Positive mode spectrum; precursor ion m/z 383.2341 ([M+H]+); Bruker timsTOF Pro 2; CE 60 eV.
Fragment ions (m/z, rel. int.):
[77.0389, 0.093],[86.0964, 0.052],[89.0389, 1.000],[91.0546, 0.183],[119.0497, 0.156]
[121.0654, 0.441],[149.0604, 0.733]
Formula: C23H30N2O3
Fragments: 149.0604 C9H9O2+, 121.0654 C8H9O+, 89.0389 C7H5+
Diagnostic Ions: 91.0546 = benzyl/tropylium, 77.0389 = phenyl
Smiles: COCc1cccc(C(=O)NCC(c2ccccc2OC)N2CCCCC2)c1
